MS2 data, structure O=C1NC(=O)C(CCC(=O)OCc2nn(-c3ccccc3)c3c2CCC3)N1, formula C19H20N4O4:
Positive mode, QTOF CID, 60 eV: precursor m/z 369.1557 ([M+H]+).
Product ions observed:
mass:77.0393, intensity:33, ion:C6H5+
mass:117.0580, intensity:40
mass:130.0662, intensity:30
mass:156.0809, intensity:82
mass:168.0789, intensity:20
mass:170.0969, intensity:24
mass:197.1084, intensity:100, ion:C13H13N2+
